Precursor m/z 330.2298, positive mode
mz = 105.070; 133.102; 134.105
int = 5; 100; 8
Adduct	[M+H]+
Neutral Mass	329.2216
Candidate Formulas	C17H32ClN3O (-2.6 ppm), C18H27N5O (+2.9 ppm), C18H35NS2 (+4.3 ppm), C13H27F4N5 (+6.9 ppm), C15H31N5OS (-7.3 ppm); 10 CHNOPSFCl formulas within 10 ppm
Formula	C18H27N5O
Fragments	133.102 C10H13+; 105.070 C8H9+
Smiles	COC1CCCN(c2nnnn2Cc2c(C)cc(C)cc2C)CC1
Name	4-methoxy-1-{1-[(2,4,6-trimethylphenyl)methyl]-1H-1,2,3,4-tetrazol-5-yl}azepane
Instrument	Bruker timsTOF Pro 2
Collision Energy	40 eV
Ccs	180.9
